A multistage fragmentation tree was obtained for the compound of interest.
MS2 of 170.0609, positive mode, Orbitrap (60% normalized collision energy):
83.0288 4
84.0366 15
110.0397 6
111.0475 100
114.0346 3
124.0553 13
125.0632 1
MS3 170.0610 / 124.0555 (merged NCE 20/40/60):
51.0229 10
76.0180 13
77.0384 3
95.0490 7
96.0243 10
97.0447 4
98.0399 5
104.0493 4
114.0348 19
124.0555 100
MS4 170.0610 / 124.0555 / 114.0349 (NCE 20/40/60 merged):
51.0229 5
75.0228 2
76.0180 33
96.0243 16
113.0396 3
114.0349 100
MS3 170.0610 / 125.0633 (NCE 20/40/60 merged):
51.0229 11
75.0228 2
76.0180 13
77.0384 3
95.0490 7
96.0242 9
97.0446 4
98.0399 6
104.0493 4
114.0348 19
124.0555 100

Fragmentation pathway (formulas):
C8H9FNO2+, minus CH2O2 gives C7H7FN+
C8H9FNO2+, minus CHO2 gives C7H8FN+
Question: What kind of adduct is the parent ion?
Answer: [M+H]+
Question: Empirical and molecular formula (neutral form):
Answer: C8H8FNO2
Question: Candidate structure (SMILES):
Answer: C(=O)(O)CCc1cncc(F)c1
